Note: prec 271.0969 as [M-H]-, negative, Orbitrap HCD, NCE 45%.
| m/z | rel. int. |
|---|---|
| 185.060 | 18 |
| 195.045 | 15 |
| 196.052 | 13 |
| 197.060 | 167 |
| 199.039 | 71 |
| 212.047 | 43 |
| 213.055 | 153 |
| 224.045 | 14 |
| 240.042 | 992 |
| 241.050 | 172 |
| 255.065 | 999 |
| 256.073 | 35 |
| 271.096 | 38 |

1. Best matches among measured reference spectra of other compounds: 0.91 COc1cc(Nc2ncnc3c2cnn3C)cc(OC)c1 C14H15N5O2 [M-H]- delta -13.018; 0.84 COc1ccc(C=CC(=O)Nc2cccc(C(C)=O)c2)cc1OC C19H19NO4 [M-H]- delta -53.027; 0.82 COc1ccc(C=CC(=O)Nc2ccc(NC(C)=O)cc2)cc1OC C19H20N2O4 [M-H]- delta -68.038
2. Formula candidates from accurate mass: C10H17N4O3P (+1.3 ppm), C17H17FS (+2.5 ppm), C16H16O4 (-2.5 ppm), C7H15F3N6S (+4.0 ppm); 13 CHNOPSFCl formulas within 5 ppm
3. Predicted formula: C16H16O4
4. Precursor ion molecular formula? C16H15O4-
5. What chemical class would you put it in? Stilbenes
6. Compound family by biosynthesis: Shikimates and Phenylpropanoids > Stilbenoids
7. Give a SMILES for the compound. COc1cc(C=Cc2ccc(O)c(O)c2)cc(OC)c1
8. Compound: 3'-Hydroxypterostilbene
9. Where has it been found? Sphaerophysa salsula
